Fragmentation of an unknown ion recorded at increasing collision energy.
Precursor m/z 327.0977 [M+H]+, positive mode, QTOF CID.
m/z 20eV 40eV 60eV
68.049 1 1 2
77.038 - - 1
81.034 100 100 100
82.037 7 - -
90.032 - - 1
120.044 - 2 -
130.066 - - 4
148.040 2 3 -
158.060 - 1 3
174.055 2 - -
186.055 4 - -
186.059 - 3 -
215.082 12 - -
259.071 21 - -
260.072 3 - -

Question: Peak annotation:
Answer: 259.071 C13H11N2O4+; 215.082 C12H11N2O2+; 81.034 C5H5O+
Question: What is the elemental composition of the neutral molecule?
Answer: C17H14N2O5
Question: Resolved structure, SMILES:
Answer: O=C1c2ccccc2N2C(=O)CCC2(C(=O)O)N1Cc1ccco1
